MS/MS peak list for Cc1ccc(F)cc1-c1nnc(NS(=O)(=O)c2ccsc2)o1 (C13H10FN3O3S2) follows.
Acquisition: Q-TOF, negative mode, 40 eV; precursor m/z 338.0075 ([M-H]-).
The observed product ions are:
tall (above 30% of base peak):
186.9639
medium (5-30%):
82.9950, 146.9576
short (below 5%):
103.9677, 123.0019
CCS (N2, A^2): 183.7
